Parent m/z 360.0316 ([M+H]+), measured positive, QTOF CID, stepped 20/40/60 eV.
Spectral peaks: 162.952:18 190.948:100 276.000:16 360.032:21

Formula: C14H12Cl2FN3O3
Groups: amide; alcohol; benzene ring; pyrrolidine; aryl fluoride; aryl chloride
Smiles: Cc1nnc(C2CC(O)CN2C(=O)c2cc(F)c(Cl)cc2Cl)o1
